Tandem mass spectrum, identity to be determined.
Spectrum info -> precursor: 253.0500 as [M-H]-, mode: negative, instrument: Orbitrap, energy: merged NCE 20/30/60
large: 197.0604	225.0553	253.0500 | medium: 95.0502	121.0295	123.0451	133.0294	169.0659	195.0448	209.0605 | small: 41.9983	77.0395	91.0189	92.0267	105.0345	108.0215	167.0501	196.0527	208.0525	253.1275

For [M-H]- the neutral molecule weighs 253.0500 + 1.0073 = 254.0573.
5 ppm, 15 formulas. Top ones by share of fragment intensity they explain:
C7H14N2O6S +0.1 ppm, 86%
C15H10O4 -2.5 ppm, 100%
C6H12FN4O4P -2.9 ppm, 100%
C7H12ClFN4O3 -3.6 ppm, 92%
Tie-break: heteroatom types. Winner C15H10O4 (-2.5 ppm, RDBE 11); runner-up C6H12FN4O4P needs more element kinds.
Diagnostic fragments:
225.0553 C14H9O3-, loss of carbon monoxide (CO)
209.0605 C14H9O2-, loss of CO2
133.0294 C8H5O2-, loss of C7H4O2
95.0502 C6H7O-, loss of C9H2O3
The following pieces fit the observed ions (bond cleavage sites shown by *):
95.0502 *c1ccc(O)cc1
Identification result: 3,4'-DIHYDROXYFLAVONE (C15H10O4) with SMILES O=c1c(O)c(-c2ccc(O)cc2)oc2ccccc12.
